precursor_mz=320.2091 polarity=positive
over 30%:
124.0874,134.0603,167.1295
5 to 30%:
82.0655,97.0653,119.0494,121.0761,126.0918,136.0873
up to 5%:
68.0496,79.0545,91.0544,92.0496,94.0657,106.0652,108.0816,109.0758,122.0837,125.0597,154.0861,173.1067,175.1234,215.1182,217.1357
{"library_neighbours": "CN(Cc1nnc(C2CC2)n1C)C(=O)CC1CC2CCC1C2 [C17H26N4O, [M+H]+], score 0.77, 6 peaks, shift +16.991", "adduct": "[M+H]+", "neutral_mass": "319.2008", "formula": "C16H25N5O2", "precursor_ion": "C16H26N5O2+", "fragments": "167.1295 C8H15N4+, 136.0873 C7H10N3+, 134.0603 C8H8NO+, 126.0918 C7H12NO+, 124.0874 C6H10N3+", "groups": "amide, secondary amine, pyrrolidine", "smiles": "CN(Cc1nnc(C2CC2)n1C)C(=O)C12CNCC1CCOC2", "instrument": "Bruker timsTOF Pro 2", "collision_energy": "40 eV", "ccs": "176.2"}
